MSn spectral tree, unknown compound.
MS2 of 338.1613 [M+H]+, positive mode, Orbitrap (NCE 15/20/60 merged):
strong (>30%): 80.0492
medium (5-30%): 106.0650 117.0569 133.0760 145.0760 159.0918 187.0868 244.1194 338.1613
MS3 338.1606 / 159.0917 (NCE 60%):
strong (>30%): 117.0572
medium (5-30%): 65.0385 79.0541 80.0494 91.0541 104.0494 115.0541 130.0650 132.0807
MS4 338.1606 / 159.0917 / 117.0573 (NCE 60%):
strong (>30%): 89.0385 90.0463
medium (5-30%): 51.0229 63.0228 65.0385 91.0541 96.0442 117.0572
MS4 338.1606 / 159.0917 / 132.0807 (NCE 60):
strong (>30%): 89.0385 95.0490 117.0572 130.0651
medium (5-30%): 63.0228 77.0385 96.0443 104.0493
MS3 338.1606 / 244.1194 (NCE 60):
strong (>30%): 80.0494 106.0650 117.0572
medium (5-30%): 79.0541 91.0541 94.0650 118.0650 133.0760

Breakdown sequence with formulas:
C18H20N5O2+, minus C6H6O gives C12H14N5O+
Question: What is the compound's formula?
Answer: C18H19N5O2
Question: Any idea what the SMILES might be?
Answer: O=C(Cn1cccc1)N1CC(n2cc(COc3ccccc3)nn2)C1
